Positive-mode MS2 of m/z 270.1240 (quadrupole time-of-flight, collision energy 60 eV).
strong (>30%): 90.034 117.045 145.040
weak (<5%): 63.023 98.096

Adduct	[M+H-NH3]+
Formula	C15H18N4O2
Fragments	145.040 C8H5N2O+; 117.045 C7H5N2+; 98.096 C6H12N+
Name	4-methyl-1-{1H-pyrrolo[2,3-b]pyridine-2-carbonyl}piperidine-2-carboxamide
Smiles	CC1CCN(C(=O)c2cc3cccnc3[nH]2)C(C(N)=O)C1
